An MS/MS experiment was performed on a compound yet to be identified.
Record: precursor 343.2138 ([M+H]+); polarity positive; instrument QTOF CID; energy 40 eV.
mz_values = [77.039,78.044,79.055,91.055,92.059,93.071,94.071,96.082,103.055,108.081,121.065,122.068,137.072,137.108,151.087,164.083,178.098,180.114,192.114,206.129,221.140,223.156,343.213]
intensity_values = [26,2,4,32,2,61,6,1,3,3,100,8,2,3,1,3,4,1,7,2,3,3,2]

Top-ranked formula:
C19H26N4O2
Identify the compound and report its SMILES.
Cc1noc(C23CCN(C)CC2CN(Cc2ccc(CO)cc2)C3)n1
